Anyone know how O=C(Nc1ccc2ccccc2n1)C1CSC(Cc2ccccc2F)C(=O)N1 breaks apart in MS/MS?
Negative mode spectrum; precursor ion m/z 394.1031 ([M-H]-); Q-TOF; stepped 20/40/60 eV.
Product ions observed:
++ (5-30%): [212.084	250.035]
+++ (>30%): [143.062	178.033	187.023	240.078	394.104]
Collision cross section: 199.5
